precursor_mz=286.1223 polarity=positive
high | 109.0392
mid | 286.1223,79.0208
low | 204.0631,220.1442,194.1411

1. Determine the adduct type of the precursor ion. [M+H]+
2. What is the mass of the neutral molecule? 285.1147
3. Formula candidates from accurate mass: C12H19N3O3S (+1.1 ppm), C10H21F2N3S2 (+1.8 ppm), C15H15F4N (+3.4 ppm), C10H24NO4PS (-4.7 ppm), C9H17F2N3O5 (+4.9 ppm); 15 CHNOPSFCl formulas within 5 ppm
4. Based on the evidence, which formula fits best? C12H19N3O3S
5. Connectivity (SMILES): CCCN(C(=O)c1ccnn1C)C1CCS(=O)(=O)C1
6. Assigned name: N-(1,1-dioxo-1lambda6-thiolan-3-yl)-1-methyl-N-propyl-1H-pyrazole-5-carboxamide
7. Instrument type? Orbitrap ID-X
8. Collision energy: NCE 20%
